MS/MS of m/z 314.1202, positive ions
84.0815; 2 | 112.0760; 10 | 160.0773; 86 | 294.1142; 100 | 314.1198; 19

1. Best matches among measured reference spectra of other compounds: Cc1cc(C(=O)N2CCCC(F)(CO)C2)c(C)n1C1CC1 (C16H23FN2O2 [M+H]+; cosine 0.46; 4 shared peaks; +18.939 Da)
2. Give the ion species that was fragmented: [M+H]+
3. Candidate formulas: C15H17F2NO4 (+1.1 ppm), C21H15NO2 (+8.4 ppm), C13H25ClFNS2 (+9.0 ppm); 41 CHNOPSFCl formulas within 10 ppm
4. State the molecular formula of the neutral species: C15H17F2NO4
5. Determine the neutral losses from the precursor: FH (hydrogen fluoride) to 294.1142
6. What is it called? 1-{2-[2-(difluoromethoxy)phenyl]acetyl}-3-methylpyrrolidine-3-carboxylic acid
7. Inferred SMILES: CC1(C(=O)O)CCN(C(=O)Cc2ccccc2OC(F)F)C1
8. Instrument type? Bruker timsTOF Pro 2
9. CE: 20 eV
10. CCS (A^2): 165.5
